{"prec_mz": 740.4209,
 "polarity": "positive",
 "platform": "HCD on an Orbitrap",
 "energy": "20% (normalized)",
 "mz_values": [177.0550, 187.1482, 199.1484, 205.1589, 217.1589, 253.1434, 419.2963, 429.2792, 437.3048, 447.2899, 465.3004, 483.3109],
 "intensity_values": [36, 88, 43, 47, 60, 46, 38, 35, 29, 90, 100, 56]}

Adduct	[M+NH4]+
Formula	C38H58O13
Smiles	CC(=O)OC1C(O)CC2(C)C(CCC3(C)C2CC=C2C4C5(CCC(COC6OC(CO)C(O)C(O)C6O)(OC5=O)C4(C)O)C(O)CC23C)C1(C)C
